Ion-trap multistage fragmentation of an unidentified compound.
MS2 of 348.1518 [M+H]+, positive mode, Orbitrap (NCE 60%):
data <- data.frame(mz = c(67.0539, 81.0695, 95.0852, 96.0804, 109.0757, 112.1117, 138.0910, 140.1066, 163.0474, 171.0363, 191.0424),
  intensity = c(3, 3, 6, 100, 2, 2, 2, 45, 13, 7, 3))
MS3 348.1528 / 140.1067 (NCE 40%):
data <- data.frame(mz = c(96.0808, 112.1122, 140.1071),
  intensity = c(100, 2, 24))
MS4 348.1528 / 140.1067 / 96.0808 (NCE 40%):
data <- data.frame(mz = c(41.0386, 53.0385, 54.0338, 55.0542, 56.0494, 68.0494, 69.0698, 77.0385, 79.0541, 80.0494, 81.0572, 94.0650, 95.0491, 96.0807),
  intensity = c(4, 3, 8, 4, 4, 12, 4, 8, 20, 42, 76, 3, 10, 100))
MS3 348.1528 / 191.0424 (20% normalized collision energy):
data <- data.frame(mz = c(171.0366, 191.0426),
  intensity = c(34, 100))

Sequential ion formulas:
C15H21F3N3O3+, minus C7H7F3N2O2 gives C8H14NO+, minus C2H4O gives C6H10N+
C15H21F3N3O3+, minus C8H15NO2 gives C7H6F3N2O+
1. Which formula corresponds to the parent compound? C15H20F3N3O3
2. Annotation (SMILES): Cn1nc(C(F)(F)F)cc1CC(=O)N1CCCC(CCC(=O)O)C1
